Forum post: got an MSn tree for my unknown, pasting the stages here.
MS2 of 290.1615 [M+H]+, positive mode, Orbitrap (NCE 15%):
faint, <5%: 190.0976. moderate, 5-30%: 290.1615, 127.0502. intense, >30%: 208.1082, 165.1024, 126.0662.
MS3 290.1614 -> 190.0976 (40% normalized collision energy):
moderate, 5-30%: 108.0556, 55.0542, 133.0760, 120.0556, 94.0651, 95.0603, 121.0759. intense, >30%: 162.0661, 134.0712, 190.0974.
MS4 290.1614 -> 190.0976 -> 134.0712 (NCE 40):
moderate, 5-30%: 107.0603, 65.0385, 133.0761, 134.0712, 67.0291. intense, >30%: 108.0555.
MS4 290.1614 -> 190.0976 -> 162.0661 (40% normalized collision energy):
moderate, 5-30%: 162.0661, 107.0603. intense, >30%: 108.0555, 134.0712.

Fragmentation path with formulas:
C14H20N5O2+ -(C4H8N2O)-> C10H12N3O+ -(C3H4O)-> C7H8N3+
C14H20N5O2+ -(C4H8N2O)-> C10H12N3O+ -(C2H4)-> C8H8N3O+
formula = C14H19N5O2
name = 1-methyl-N-{[2-(1-methyl-1H-pyrazol-4-yl)oxolan-2-yl]methyl}-1H-imidazole-4-carboxamide
smiles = Cn1cnc(C(=O)NCC2(c3cnn(C)c3)CCCO2)c1
